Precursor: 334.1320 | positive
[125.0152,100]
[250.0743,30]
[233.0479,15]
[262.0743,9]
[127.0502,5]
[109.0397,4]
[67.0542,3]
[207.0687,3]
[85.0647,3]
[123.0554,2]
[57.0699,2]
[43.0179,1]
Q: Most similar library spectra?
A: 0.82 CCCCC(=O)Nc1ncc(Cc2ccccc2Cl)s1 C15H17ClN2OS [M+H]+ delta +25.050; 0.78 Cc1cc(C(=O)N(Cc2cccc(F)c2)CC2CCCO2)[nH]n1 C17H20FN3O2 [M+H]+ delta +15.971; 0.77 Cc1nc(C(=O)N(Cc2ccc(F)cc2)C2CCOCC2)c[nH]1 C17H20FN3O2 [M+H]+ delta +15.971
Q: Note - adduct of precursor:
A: [M+H]+
Q: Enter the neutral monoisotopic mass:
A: 333.1244
Q: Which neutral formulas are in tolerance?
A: C17H20ClN3O2 (+1.0 ppm), C12H23ClF3N3S (-1.8 ppm), C13H21FN3O4P (-1.9 ppm), C9H18F3N5O5 (-3.8 ppm), C12H20ClF4N3O (+4.9 ppm); 26 CHNOPSFCl formulas within 5 ppm
Q: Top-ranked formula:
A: C17H20ClN3O2
Q: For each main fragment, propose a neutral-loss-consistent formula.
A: 250.0743 C12H13ClN3O+, 233.0479 C12H10ClN2O+, 125.0152 C7H6Cl+
Q: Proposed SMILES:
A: Cc1cc(C(=O)NCc2ccccc2Cl)n(C2CCOCC2)n1
Q: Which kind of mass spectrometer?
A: Orbitrap ID-X
Q: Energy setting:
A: NCE 30%
